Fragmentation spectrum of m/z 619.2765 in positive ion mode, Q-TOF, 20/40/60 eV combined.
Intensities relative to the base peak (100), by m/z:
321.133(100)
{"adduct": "[2M+Na]+", "formula": "C16H18N4O2", "fragments": "321.133 C16H18N4NaO2+", "rdbe": "10"}
